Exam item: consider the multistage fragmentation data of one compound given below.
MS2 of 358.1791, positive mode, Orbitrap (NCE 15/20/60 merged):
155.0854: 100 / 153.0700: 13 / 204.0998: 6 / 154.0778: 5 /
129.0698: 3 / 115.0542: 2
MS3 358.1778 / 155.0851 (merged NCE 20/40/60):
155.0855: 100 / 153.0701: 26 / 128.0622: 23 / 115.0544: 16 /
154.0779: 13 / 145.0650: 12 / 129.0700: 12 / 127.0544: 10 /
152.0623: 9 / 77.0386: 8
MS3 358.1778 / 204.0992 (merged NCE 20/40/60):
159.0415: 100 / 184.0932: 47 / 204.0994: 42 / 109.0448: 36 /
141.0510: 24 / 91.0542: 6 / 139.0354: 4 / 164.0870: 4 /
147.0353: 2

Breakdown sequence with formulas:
C22H23F3N+, minus C10H12F3N gives C12H11+
C22H23F3N+, minus C12H10 gives C10H13F3N+
1. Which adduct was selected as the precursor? [M+H]+
2. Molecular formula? C22H22F3N
3. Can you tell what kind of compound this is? Benzenoids / Naphthalenes
4. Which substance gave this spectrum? Cinacalcet
5. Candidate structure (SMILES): c1ccc(C(C)NCCCc2cccc(C(F)(F)F)c2)c2ccccc12
